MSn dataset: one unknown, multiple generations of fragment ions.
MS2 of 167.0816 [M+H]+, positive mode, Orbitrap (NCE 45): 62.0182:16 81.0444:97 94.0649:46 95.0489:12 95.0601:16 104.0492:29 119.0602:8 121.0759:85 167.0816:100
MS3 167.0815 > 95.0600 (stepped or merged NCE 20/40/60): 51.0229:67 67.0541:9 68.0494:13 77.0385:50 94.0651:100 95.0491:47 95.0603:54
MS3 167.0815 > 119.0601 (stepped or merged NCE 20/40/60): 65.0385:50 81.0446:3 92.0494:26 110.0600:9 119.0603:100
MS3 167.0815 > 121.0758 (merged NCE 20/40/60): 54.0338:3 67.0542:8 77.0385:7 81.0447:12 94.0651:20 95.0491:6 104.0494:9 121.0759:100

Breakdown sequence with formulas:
C8H11N2O2+ -(C3H4O2)-> C5H7N2+
C8H11N2O2+ -(CH4O2)-> C7H7N2+
C8H11N2O2+ -(CH2O2)-> C7H9N2+
Formula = C8H10N2O2
Smiles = n1cc2n(c1)CCC(C(=O)O)C2
